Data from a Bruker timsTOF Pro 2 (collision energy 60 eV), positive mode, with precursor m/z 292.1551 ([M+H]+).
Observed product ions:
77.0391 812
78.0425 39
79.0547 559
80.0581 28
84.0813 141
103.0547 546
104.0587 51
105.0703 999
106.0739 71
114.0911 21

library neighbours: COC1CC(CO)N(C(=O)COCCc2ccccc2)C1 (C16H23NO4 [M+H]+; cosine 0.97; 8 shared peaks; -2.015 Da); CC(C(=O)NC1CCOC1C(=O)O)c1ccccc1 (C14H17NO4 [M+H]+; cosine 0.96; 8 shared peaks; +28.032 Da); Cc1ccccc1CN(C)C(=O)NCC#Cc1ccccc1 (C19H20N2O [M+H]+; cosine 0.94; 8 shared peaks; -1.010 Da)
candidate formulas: C16H21NO4 (+2.6 ppm), C14H23F2NOS (+3.4 ppm), C10H22N5O3P (+6.2 ppm), C16H22ClN3 (-8.2 ppm), C7H20F3N7S (+8.7 ppm); 18 CHNOPSFCl formulas within 10 ppm
formula: C16H21NO4
precursor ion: C16H22NO4+
diagnostic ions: 84.0813 = tetrahydropyridinium (piperidine type), 77.0391 = phenyl
smiles: O=C(O)C1CCCCN1C(=O)COCCc1ccccc1
name: 1-[2-(2-phenylethoxy)acetyl]piperidine-2-carboxylic acid
